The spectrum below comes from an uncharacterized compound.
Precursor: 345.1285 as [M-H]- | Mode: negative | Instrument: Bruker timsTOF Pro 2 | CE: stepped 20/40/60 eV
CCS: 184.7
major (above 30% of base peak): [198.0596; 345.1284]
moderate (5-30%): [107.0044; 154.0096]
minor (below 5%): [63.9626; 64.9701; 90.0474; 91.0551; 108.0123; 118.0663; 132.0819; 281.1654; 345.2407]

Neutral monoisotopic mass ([M-H]-): 345.1285 + 1.0073 = 346.1358 Da
Candidates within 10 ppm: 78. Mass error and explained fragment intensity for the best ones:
C11H28ClN4O2PS -0.4 ppm, 89%
C18H20ClFN4 -0.8 ppm, 85%
C18H22N2O3S +1.9 ppm, 100%
C19H15FN6 +4.5 ppm, 85%
C12H23N6O2PS +4.9 ppm, 100%
Result: C18H22N2O3S (+1.9 ppm, RDBE 9). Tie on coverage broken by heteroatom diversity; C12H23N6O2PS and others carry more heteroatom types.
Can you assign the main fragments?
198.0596 C9H12NO2S-, loss of C9H9NO
154.0096 C7H6O2S-, loss of C11H15N2O
132.0819 C9H10N-, loss of C9H11NO3S
118.0663 C8H8N-, loss of C10H13NO3S
108.0123 C2H6NO2S-, loss of C16H15NO
107.0044 C2H5NO2S-, loss of C16H16NO
91.0551 C7H7-, loss of C11H14N2O3S
90.0474 C7H6-, loss of C11H15N2O3S
63.9626 O2S-, loss of C18H21N2O
Which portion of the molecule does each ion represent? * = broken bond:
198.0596 *Cc1ccc(S(=O)(=O)NCC)cc1
154.0096 *Cc1ccc(S(*)(=O)=O)cc1
118.0663 *NCc1cccc(C)c1
108.0123 *S(=O)(=O)NCC
We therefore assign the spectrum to CCNS(=O)(=O)c1ccc(CC(=O)NCc2cccc(C)c2)cc1, a compound of formula C18H22N2O3S.
